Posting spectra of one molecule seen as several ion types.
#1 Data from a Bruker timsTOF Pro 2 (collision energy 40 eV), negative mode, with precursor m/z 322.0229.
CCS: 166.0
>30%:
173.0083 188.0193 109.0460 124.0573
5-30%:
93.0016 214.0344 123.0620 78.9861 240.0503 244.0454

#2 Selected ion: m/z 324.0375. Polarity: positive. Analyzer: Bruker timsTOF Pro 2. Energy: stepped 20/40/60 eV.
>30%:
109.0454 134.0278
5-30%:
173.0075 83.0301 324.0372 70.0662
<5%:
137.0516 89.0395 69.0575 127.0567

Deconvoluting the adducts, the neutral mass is 323.0302 from 322.0229 as [M-H]-, 323.0302 from 324.0375 as [M+H]+.
{"formula": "C11H14FNO5S2", "fragments": "from the [M+H]+ precursor, 173.0075 C7H6FO2S+, 134.0278 C4H8NO2S+, 109.0454 C7H6F+, 70.0662 C4H8N+", "smiles": "Cc1cc(F)cc(S(=O)(=O)NC2CS(=O)(=O)CC2O)c1"}
